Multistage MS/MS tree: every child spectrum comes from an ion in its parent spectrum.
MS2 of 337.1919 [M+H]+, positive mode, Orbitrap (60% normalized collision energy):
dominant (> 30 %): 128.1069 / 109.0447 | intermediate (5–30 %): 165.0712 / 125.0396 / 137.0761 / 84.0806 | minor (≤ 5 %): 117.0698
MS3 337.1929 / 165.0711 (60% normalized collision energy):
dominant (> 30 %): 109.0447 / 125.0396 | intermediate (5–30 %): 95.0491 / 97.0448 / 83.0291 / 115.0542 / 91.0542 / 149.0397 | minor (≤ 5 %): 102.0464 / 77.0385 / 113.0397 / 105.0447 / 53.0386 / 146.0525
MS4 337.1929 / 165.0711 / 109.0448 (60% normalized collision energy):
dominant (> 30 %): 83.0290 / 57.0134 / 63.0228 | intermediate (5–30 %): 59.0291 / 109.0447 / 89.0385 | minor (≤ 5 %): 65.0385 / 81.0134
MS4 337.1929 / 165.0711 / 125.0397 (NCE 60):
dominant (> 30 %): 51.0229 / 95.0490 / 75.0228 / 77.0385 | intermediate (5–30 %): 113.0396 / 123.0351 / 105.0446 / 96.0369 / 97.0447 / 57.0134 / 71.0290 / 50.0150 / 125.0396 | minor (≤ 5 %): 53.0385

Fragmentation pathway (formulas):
C18H26FN2O3+, minus C8H16N2O2 gives C10H10FO+, minus C3H4O gives C7H6F+
C18H26FN2O3+, minus C8H16N2O2 gives C10H10FO+, minus C3H4 gives C7H6FO+
- Chemical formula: C18H25FN2O3
- Elucidated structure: CC(C)(C(=O)NC1CCCOc2cc(F)ccc21)N1CCOCC1
